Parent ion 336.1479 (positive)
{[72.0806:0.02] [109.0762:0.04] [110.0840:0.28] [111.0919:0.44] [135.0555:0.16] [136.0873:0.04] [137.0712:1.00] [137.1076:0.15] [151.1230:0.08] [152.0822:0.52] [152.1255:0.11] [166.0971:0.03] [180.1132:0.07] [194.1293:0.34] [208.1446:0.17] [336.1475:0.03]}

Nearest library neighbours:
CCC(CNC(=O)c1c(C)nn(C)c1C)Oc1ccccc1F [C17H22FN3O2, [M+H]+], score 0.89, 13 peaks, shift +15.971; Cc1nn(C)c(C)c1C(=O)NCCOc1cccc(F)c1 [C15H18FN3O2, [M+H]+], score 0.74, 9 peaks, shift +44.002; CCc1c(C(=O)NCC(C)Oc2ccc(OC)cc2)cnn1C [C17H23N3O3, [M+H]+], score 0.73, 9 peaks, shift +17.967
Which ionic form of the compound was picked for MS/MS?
[M+H]+
Candidate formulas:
C17H22ClN3O2 (+1.7 ppm), C12H22ClF4N3O (+5.6 ppm), C12H20ClF2N7 (-9.1 ppm), C8H23F2N7OS2 (+9.7 ppm); 49 CHNOPSFCl formulas within 10 ppm
Neutral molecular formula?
C17H22ClN3O2
Annotated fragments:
194.1293 C10H16N3O+; 152.0822 C7H10N3O+; 137.0712 C7H9N2O+; 111.0919 C6H11N2+; 110.0840 C6H10N2+
2D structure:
CCC(CNC(=O)c1c(C)nn(C)c1C)Oc1ccccc1Cl
Putative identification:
N-[2-(2-chlorophenoxy)butyl]-1,3,5-trimethyl-1H-pyrazole-4-carboxamide
Instrument:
Bruker timsTOF Pro 2
Energy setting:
40 eV
CCS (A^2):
180.7
